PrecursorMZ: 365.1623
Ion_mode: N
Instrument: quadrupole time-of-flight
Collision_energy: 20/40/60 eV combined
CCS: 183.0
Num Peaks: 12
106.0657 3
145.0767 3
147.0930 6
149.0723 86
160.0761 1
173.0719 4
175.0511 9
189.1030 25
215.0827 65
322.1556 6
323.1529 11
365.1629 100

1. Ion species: [M-H]-
2. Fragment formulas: 323.1529 C18H19N4O2-; 215.0827 C12H11N2O2-; 189.1030 C11H13N2O-; 175.0511 C9H7N2O2-; 149.0723 C8H9N2O-
3. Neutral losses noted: C2H2O (ketene) to 323.1529
4. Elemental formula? C20H22N4O3
5. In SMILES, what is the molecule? CC(=O)Nc1cccc2c1CCN(C(=O)Nc1ccc(C)c(C(N)=O)c1)C2
